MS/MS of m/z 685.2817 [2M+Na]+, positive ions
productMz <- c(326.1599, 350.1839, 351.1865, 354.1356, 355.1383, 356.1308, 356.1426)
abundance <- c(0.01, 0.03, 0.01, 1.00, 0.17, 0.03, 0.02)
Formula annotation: C15H25NO5S
MS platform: Bruker timsTOF Pro 2
Collision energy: 60 eV
Collision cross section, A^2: 263.9
